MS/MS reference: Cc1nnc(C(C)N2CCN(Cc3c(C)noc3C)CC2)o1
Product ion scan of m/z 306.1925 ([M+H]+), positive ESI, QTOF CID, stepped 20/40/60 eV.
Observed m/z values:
68.050 (15, C4H6N+), 84.080 (2, C5H10N+), 110.060 (29, C6H8NO+), 113.108 (17, C6H13N2+), 222.161 (100, C12H20N3O+)
Ion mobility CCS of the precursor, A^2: 171.5
